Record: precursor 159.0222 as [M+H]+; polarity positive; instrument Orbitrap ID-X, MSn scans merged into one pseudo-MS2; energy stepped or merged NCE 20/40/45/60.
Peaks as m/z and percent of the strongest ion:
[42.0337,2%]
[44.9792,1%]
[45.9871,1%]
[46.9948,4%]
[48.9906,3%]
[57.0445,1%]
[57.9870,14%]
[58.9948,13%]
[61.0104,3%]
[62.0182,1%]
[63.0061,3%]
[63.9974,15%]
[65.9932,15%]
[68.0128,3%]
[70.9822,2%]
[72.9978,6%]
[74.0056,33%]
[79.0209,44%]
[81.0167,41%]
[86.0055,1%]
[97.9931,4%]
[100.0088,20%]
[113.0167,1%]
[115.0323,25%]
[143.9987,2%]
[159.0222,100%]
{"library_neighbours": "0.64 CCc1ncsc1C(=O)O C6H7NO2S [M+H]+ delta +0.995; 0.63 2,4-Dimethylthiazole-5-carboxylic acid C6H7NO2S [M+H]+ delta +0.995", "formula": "C5H6N2O2S", "neutral_losses": "CO2 (carbon dioxide) to 115.0323", "smiles": "CNc1ncc(C(=O)O)s1", "name": "2-(methylamino)-1,3-thiazole-5-carboxylic acid"}
